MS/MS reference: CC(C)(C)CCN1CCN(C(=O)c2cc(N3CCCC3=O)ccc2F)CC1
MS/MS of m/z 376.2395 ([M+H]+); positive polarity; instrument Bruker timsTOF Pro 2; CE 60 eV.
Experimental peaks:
BEGIN PEAKS
275.1201;2,
249.1041;4,
206.0622;100,
205.0778;8,
178.0671;98,
150.0721;8,
150.0361;57,
148.0565;2,
138.0357;3,
133.0462;4,
130.0660;11,
122.0409;13,
115.0551;4,
111.0247;4,
110.0405;3,
109.0454;7,
103.0552;4,
83.0300;5
END PEAKS
CCS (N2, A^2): 196.4
